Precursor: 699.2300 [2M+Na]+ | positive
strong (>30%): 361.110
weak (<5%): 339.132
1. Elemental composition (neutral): C18H18N4OS
2. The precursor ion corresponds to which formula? C36H36N8NaO2S2+
3. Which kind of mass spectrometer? Bruker timsTOF Pro 2
4. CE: 40 eV
5. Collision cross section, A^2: 273.3
